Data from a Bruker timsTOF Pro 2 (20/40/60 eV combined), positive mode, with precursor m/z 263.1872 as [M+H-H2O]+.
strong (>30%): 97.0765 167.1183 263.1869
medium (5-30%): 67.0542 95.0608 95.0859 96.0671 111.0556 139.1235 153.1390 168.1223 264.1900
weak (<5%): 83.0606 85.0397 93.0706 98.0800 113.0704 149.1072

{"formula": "C14H24N4O2", "groups": "amide; primary amine; imidazole", "smiles": "Cn1ccnc1COCC(=O)NC(CN)C1CCCC1"}
